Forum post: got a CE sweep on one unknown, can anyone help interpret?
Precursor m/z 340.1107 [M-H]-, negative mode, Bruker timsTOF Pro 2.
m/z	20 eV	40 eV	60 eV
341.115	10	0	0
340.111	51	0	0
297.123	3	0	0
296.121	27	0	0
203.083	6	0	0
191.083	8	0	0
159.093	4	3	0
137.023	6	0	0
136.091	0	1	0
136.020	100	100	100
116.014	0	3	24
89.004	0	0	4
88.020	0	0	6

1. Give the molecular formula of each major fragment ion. 296.121 C17H15FN3O-, 136.020 C7H3FNO-, 116.014 C7H2NO-
2. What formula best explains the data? C18H16FN3O3
3. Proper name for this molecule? 6-[4-(4-cyano-2-fluorophenoxy)piperidin-1-yl]pyridine-3-carboxylic acid
4. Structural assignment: c1(N2CCC(Oc3ccc(C#N)cc3F)CC2)ccc(C(=O)O)cn1
